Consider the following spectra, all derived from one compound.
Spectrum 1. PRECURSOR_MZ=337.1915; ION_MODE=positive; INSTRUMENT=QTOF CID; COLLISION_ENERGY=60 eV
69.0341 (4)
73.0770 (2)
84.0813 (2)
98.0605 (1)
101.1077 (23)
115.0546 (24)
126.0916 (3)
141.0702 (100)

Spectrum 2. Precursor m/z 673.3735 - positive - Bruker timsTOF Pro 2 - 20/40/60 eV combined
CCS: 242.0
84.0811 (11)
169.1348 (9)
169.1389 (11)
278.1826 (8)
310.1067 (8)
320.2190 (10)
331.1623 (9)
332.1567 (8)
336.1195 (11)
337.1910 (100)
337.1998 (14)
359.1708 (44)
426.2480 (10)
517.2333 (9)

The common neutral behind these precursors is 336.1842 from 337.1915 as [M+H]+; 336.1831 from 673.3735 as [2M+H]+.
What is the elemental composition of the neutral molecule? C21H24N2O2. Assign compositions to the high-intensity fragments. from the [M+H]+ precursor, 141.0702 C11H9+; 101.1077 C5H13N2+; 69.0341 C4H5O+. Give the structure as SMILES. C1CN(C(=O)Cc2cccc3ccccc23)CCN(C(=O)C2CC2)C1.
